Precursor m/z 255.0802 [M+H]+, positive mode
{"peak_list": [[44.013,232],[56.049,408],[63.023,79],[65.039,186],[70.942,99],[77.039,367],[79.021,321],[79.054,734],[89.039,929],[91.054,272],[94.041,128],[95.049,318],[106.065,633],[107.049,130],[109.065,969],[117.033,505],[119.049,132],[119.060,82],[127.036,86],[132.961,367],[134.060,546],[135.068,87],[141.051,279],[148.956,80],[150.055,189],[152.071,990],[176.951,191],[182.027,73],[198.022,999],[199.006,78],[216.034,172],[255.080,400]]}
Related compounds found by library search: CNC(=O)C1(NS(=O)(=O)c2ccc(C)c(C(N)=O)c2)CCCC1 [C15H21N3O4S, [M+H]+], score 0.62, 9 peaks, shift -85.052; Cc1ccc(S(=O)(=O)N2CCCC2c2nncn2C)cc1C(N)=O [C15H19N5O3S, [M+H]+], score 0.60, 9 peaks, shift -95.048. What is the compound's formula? C11H14N2O3S. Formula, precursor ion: C11H15N2O3S+. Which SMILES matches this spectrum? Cc1ccc(S(=O)(=O)NC2CC2)cc1C(N)=O. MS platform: Orbitrap ID-X, MSn scans merged into one pseudo-MS2. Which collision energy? NCE 15/20/40/60 merged.
